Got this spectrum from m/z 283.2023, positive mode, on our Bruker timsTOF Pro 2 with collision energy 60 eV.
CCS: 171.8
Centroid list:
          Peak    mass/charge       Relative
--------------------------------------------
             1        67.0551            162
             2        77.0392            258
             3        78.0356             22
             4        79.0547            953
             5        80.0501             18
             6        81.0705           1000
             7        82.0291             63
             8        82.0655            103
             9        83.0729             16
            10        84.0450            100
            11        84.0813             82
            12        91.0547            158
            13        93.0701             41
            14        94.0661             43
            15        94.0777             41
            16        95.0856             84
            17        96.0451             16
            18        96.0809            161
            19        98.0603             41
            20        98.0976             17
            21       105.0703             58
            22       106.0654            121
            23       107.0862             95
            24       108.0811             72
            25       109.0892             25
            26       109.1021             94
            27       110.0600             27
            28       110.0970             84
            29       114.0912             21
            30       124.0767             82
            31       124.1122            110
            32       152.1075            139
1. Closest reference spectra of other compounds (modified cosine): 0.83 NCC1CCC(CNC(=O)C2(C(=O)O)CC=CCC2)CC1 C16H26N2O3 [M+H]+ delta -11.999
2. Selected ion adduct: [M+H]+
3. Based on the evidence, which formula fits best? C15H26N2O3
4. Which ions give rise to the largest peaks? 96.0809 C6H10N+; 81.0705 C6H9+; 79.0547 C6H7+; 77.0392 C6H5+; 67.0551 C5H7+
5. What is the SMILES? C(NC(=O)N1CCC(C2CC2)CC1)C(C(=O)O)C(C)C
